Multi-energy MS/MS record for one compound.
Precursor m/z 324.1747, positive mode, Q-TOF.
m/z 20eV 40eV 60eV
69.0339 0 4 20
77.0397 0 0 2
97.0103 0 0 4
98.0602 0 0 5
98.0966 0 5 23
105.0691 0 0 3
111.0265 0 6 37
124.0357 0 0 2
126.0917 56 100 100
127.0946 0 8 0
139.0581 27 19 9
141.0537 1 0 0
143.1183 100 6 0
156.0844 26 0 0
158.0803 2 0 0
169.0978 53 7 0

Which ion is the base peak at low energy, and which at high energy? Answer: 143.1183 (C7H15N2O+) and 126.0917 (C7H12NO+), respectively.
Q: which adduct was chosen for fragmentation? [M+H]+
Formula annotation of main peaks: 169.0978 C8H13N2O2+, 156.0844 C8H14NS+, 143.1183 C7H15N2O+, 139.0581 C8H11S+, 126.0917 C7H12NO+, 111.0265 C6H7S+, 98.0966 C6H12N+, 69.0339 C4H5O+
Molecular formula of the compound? C16H25N3O2S
Which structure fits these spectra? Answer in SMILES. c1(C)ccc(CC(C)NC(=O)NC(C)CN2CCCC2=O)s1
What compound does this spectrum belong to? 1-[1-(5-methylthiophen-2-yl)propan-2-yl]-3-[1-(2-oxopyrrolidin-1-yl)propan-2-yl]urea
